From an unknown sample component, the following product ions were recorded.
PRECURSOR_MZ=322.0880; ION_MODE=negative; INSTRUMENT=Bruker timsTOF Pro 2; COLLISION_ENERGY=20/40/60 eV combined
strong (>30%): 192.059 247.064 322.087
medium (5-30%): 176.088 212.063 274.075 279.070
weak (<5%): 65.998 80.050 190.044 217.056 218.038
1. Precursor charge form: [M-H]-
2. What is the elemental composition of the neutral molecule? C14H15ClFN5O
3. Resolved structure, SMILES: O=C(Cn1cnnn1)N1CCC(F)(c2ccccc2Cl)CC1
